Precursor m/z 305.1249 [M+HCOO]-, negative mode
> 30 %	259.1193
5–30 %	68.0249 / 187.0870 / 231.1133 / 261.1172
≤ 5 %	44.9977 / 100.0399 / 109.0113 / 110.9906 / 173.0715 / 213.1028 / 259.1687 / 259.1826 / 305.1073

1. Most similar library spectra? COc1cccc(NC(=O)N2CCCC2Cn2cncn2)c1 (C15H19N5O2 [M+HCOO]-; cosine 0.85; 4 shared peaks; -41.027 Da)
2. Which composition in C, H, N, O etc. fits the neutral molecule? C13H16N4O2
3. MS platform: Orbitrap ID-X
4. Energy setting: 15% (normalized)
